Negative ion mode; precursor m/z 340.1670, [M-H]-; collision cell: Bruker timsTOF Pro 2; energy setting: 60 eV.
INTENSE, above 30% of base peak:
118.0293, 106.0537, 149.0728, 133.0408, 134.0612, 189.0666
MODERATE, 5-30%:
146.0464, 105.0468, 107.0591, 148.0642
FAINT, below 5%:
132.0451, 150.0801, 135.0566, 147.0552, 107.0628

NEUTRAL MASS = 341.1739
PRECURSOR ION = C19H22N3O3-
FRAGMENTS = 149.0728 C8H9N2O-; 134.0612 C8H8NO-; 133.0408 C7H5N2O-; 118.0293 C7H4NO-; 106.0537 C6H6N2-
FORMULA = C19H23N3O3
RDBE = 10
GROUPS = amide; methoxy; tertiary amine; benzene ring
SMILES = O=C(CN(C)Cc1ccc(OC)cc1)Nc1ccc(NC(C)=O)cc1
